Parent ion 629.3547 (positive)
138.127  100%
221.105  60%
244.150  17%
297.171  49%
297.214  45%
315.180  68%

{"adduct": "[2M+H]+", "formula": "C17H22N4O2", "precursor_ion": "C34H45N8O4+", "fragments": "315.180 C17H23N4O2+; 297.171 C17H21N4O+; 138.127 C9H16N+", "smiles": "Cn1cnc2c(C(=O)N3CCOC4(CCCCC4)C3)ccnc21", "instrument": "Bruker timsTOF Pro 2", "collision_energy": "60 eV", "ccs": "233.5"}
